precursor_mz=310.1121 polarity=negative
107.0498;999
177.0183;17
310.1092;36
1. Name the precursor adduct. [M-H]-
2. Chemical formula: C15H21NO4S
3. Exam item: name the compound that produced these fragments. 2-(1,1-dioxo-1lambda6-thiolan-3-yl)-N-[2-(4-methylphenoxy)ethyl]acetamide
4. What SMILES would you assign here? Cc1ccc(OCCNC(=O)CC2CCS(=O)(=O)C2)cc1
5. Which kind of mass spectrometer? Bruker timsTOF Pro 2
6. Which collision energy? 20 eV
7. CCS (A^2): 179.1
